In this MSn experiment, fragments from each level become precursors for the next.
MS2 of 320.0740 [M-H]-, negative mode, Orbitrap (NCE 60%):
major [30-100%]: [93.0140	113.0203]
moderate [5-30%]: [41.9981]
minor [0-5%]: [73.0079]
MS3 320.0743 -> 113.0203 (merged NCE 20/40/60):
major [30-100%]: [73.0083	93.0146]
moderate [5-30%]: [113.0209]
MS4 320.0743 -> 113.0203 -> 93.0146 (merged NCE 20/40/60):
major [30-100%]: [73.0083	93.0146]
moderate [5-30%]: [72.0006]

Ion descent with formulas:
C16H12F2NO4- -(C10H9NO4)-> C6H3F2- -(FH)-> C6H2F-
Best-fit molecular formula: C16H13F2NO4. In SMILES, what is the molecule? COc1cc(CNC(=O)c2cc(F)ccc2F)ccc1C(=O)O.
